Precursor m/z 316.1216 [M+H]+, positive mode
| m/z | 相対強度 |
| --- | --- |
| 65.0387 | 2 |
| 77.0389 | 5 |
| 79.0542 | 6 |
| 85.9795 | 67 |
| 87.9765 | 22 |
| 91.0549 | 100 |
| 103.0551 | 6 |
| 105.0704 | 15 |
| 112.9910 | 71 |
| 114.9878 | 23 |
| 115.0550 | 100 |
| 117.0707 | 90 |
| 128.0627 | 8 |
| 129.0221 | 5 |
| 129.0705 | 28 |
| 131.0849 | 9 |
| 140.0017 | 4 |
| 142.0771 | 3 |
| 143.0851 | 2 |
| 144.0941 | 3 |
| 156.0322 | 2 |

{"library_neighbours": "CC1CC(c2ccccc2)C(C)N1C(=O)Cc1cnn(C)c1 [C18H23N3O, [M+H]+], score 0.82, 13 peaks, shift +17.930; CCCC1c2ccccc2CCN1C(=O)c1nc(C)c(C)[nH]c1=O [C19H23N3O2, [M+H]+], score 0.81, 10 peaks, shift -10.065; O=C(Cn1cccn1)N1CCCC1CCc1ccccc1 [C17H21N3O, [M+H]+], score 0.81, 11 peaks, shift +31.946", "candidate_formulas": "C17H18ClN3O (+1.5 ppm), C10H15ClFN9 (+6.4 ppm), C11H25NO5S2 (-9.8 ppm); 43 CHNOPSFCl formulas within 10 ppm", "formula": "C17H18ClN3O", "fragments": "117.0707 C9H9+, 115.0550 C9H7+, 91.0549 C7H7+", "smiles": "C1(C)C(c2ccccc2)CC(C)N1C(=O)c1ncncc1Cl", "name": "5-chloro-4-(2,5-dimethyl-3-phenylpyrrolidine-1-carbonyl)pyrimidine", "instrument": "Bruker timsTOF Pro 2", "collision_energy": "60 eV", "ccs": "169.7"}
